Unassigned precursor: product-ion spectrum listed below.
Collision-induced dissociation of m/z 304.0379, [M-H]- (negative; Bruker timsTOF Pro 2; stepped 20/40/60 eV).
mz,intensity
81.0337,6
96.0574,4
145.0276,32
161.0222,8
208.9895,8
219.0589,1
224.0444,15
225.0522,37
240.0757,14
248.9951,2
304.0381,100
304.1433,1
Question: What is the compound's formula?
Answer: C11H10F3N3O2S
Question: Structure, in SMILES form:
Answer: Cn1ccc(NS(=O)(=O)c2ccc(C(F)(F)F)cc2)n1
